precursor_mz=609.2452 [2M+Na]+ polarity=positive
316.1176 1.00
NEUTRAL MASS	293.1277
FORMULA	C16H15N5O
FRAGMENTS	316.1176 C16H15N5NaO+
INSTRUMENT	Bruker timsTOF Pro 2
COLLISION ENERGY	stepped 20/40/60 eV
CCS	263.7
